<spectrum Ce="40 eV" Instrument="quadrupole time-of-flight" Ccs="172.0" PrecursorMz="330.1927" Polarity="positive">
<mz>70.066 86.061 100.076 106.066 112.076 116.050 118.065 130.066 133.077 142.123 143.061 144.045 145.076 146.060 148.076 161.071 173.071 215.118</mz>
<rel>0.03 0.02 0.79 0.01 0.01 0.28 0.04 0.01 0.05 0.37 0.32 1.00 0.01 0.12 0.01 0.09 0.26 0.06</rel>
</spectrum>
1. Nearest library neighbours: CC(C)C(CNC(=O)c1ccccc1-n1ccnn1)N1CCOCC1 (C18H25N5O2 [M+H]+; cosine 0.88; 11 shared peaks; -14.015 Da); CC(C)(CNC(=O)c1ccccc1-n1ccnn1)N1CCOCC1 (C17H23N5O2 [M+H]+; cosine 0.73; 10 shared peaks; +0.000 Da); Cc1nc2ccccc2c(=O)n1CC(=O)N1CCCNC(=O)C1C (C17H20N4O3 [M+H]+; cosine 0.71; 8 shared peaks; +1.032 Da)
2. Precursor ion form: [M+H]+
3. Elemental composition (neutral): C17H23N5O2
4. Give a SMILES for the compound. CC(CNC(=O)c1ccccc1-n1ccnn1)CN1CCOCC1
